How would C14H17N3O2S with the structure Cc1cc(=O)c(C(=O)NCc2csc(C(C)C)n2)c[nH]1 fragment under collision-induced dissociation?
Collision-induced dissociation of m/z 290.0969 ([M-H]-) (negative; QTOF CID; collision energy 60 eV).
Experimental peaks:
108.0458	100	C6H6NO-
101.0430	34
107.0372	15	C6H5NO-
133.0407	14	C7H5N2O-
93.0222	11	C5H3NO-
139.0340	11	C6H7N2S-
124.0100	7	C5H4N2S-
102.0385	6
68.0136	5
155.0652	4	C7H11N2S-
126.0397	3	C6H8NS-
128.0548	3	C6H10NS-
112.0105	3	C4H4N2S-
151.0509	2	C7H7N2O2-
256.0561	2	C13H10N3OS-
